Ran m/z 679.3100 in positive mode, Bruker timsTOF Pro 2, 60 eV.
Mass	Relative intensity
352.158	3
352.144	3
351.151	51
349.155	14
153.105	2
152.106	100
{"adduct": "[2M+Na]+", "formula": "C16H22F2N2O3", "fragments": "152.106 C7H15NNaO+", "smiles": "CC(C)(O)C1CCCN1C(=O)NCCOc1ccc(F)cc1F"}
